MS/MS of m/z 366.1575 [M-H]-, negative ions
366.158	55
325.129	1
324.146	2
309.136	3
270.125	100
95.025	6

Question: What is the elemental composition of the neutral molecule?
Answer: C19H21N5O3
Question: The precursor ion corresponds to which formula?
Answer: C19H20N5O3-
Question: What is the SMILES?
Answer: Cc1nc(COc2cccc(C(=O)N3CCCCC3c3cn[nH]c3)c2)no1
Question: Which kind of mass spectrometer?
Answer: Bruker timsTOF Pro 2
Question: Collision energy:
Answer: 20 eV
Question: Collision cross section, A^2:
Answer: 183.8
